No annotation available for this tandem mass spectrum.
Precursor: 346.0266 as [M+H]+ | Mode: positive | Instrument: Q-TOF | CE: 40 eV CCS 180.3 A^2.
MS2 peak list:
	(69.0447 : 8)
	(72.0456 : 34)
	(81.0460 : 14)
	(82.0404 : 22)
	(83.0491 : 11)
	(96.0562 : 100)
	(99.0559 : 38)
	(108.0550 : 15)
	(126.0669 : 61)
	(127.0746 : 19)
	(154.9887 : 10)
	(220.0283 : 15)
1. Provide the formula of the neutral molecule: C12H12ClN3O5S
2. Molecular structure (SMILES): O=C(O)c1ccc(S(=O)(=O)Nc2cnn(CCO)c2)cc1Cl
